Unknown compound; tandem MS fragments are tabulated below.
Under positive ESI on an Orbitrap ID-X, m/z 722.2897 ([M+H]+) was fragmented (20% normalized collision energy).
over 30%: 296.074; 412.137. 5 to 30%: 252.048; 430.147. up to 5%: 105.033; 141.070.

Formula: C41H43N3O7S. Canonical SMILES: O=C(CCCCCCC(=O)Nc1ccc(C2OC(CSc3nc(-c4ccccc4)c(-c4ccccc4)o3)CC(c3ccc(CO)cc3)O2)cc1)NO. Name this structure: Tubacin.
